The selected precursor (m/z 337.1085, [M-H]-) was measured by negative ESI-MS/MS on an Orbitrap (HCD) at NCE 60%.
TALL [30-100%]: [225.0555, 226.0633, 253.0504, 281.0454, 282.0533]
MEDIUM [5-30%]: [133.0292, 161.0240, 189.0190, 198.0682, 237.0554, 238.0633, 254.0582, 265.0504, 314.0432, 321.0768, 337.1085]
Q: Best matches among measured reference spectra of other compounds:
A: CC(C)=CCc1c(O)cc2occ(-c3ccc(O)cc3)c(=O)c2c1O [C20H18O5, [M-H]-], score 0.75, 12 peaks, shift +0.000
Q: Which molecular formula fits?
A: C20H18O5
Q: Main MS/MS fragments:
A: 282.0533 C16H10O5-, 253.0504 C15H9O4-, 226.0633 C14H10O3-
Q: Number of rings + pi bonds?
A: 12
Q: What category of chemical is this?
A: Phenylpropanoids and polyketides > Isoflavonoids
Q: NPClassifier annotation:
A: Shikimates and Phenylpropanoids; Isoflavonoids; Isoflavones
Q: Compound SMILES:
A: CC(C)=CCc1c(O)cc(O)c2c(=O)c(-c3ccc(O)cc3)coc12
Q: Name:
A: Lupiwighteone
